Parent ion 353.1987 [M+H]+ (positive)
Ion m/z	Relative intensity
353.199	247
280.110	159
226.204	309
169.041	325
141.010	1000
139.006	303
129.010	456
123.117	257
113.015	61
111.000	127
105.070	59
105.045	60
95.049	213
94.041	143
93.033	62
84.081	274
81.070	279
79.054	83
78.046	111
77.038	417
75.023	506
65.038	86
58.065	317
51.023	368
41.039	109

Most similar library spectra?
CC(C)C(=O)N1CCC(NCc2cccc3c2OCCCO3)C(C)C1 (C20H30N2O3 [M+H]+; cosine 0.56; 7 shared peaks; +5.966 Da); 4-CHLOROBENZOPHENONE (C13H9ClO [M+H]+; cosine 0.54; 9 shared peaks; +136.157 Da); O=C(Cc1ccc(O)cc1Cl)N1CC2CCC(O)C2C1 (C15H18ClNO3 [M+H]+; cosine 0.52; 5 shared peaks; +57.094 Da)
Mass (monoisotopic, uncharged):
352.1918
Which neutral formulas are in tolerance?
C18H29N2O3P (-0.4 ppm), C19H29ClN2O2 (-0.9 ppm), C17H25FN4O3 (+1.0 ppm), C14H30Cl2N6 (+1.5 ppm), C17H33FO2S2 (+2.3 ppm); 18 CHNOPSFCl formulas within 5 ppm
Best-fit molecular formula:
C19H29ClN2O2
Give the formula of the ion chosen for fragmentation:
C19H30ClN2O2+
Sum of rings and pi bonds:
6
Moieties:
amide, secondary amine, benzene ring, piperidine, aryl chloride
What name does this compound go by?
2-(4-chlorophenoxy)-2-methyl-N-(2,2,6,6-tetramethylpiperidin-4-yl)propanamide
Canonical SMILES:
CC1(C)CC(NC(=O)C(C)(C)Oc2ccc(Cl)cc2)CC(C)(C)N1
MS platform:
Orbitrap ID-X, MSn scans merged into one pseudo-MS2
Energy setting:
stepped or merged NCE 20/30/40/45/60
